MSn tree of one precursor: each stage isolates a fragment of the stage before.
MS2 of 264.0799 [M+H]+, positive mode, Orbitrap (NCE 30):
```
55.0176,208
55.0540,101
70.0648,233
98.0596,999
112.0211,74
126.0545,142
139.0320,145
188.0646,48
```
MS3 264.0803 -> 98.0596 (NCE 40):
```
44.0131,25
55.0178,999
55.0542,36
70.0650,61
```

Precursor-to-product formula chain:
C12H14N3O2S+ -(C7H6N2OS)-> C5H8NO+
Formula: C12H13N3O2S
Smiles: Cc1ccsc1-c1noc(C2CCC(=O)NC2)n1
